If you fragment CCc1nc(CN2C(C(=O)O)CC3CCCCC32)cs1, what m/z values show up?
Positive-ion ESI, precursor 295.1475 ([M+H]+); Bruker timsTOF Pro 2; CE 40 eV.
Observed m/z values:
# HIGH, over 30%
126.038
# MID, 5 to 30%
70.996; 249.143
# LOW, up to 5%
122.097
Collision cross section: 165.4
